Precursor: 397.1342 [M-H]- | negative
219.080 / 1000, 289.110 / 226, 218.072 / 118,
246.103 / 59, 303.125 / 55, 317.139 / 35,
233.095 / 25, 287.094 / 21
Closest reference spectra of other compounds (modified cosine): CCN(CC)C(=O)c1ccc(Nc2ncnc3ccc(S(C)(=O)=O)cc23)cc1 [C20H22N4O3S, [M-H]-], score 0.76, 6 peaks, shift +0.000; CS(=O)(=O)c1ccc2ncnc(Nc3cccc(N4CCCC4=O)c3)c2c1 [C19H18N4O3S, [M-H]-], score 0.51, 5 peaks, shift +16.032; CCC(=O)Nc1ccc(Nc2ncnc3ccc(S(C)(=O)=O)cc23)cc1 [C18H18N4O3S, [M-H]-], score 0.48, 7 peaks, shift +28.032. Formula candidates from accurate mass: C20H22N4O3S (+0.5 ppm), C9H25ClF2N8O3S (-3.1 ppm), C19H27Cl2F3O (+6.0 ppm), C16H25ClF6O2 (-8.2 ppm); 148 CHNOPSFCl formulas within 10 ppm. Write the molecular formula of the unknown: C20H22N4O3S. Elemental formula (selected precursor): C20H21N4O3S-. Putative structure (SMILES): CCC(C)NC(=O)c1ccc(Nc2ncnc3ccc(S(C)(=O)=O)cc23)cc1. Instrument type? Bruker timsTOF Pro 2. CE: 60 eV. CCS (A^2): 220.0.
